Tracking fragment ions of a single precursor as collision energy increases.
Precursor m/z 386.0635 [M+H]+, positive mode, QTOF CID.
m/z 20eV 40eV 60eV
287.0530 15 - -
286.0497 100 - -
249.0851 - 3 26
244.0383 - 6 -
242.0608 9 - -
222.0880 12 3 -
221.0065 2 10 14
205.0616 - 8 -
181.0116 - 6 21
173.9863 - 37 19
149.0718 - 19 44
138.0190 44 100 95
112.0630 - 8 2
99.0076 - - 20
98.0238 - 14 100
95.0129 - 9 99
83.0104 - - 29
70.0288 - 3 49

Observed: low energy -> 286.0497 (C10H12N3O5S+) base peak; high energy -> 98.0238 (C4H4NO2+) base peak.
1. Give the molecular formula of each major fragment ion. 286.0497 C10H12N3O5S+, 98.0238 C4H4NO2+, 95.0129 C5H3O2+, 83.0104 C2H2F3+, 70.0288 C3H4NO+
2. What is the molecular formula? C12H14F3N3O6S
3. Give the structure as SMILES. NC(=O)c1ccc(S(=O)(=O)N2CCN(C(=O)OCC(F)(F)F)CC2)o1
